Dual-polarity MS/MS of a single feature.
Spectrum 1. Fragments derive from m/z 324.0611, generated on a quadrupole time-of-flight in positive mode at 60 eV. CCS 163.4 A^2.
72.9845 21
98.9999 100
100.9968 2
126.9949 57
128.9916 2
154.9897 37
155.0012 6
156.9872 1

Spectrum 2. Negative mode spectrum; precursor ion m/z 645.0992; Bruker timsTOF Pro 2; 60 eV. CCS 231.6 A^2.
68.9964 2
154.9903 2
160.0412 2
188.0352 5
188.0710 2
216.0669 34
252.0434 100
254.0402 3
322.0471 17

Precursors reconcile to 323.0538 from 324.0611 as [M+H]+; 323.0532 from 645.0992 as [2M-H]-.
Q: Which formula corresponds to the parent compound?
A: C13H13ClF3NO3
Q: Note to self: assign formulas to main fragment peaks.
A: from the [M+H]+ precursor, 154.9897 C7H4ClO2+; 126.9949 C6H4ClO+; 98.9999 C5H4Cl+
Q: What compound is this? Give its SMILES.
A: C1CCN(C(=O)c2cc(O)ccc2Cl)CC1(O)C(F)(F)F
